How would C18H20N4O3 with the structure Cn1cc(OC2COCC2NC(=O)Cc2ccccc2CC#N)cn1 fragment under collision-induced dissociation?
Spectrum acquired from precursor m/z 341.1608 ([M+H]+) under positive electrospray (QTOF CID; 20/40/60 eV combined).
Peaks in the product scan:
strong (>30%): 103.055 [C8H7+] 130.066 [C9H8N+] 167.082 [C8H11N2O2+] 341.161 [C18H21N4O3+]
medium (5-30%): 99.056 [C4H7N2O+] 111.056 [C5H7N2O+] 149.072 [C8H9N2O+] 184.109 [C8H14N3O2+] 323.151 [C18H19N4O2+]
weak (<5%): 77.039 [C6H5+] 137.071 [C7H9N2O+] 139.087 [C7H11N2O+] 140.082 [C6H10N3O+] 166.098 [C8H12N3O+] 227.118 [C14H15N2O+] 297.135 [C16H17N4O2+]
